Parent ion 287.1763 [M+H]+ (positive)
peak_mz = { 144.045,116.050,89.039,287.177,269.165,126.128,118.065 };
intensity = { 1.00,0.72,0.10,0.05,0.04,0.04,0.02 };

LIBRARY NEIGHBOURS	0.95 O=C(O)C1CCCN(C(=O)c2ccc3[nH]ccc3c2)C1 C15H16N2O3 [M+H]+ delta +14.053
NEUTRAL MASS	286.1681
FORMULA	C17H22N2O2
SMILES	O=C(NCC(O)C1CCCCC1)c1cccc2[nH]ccc12
INSTRUMENT	Bruker timsTOF Pro 2
COLLISION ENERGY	stepped 20/40/60 eV
CCS	171.6
